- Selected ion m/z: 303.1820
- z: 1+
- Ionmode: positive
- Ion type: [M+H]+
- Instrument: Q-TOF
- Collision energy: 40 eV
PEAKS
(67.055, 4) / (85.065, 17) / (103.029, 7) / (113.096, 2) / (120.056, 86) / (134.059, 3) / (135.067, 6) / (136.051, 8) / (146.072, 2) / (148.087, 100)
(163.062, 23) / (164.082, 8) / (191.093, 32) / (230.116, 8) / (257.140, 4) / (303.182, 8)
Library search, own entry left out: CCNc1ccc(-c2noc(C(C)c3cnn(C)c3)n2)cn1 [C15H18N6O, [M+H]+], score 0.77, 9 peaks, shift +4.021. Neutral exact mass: 302.1743. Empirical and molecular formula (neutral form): C16H22N4O2. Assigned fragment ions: 257.140 C14H17N4O+; 191.093 C9H11N4O+; 163.062 C7H7N4O+; 135.067 C6H7N4+; 120.056 C6H6N3+; 103.029 C6H3N2+; 85.065 C5H9O+; 67.055 C5H7+. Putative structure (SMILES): C1CCCC1(OCC)c1nc(-c2ccc(NCC)nc2)no1.
